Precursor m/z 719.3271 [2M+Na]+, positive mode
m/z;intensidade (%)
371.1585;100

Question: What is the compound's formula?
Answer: C18H24N2O5
Question: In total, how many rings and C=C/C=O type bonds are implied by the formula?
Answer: 8
Question: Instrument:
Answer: Bruker timsTOF Pro 2
Question: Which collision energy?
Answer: 40 eV
Question: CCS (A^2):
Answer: 258.5
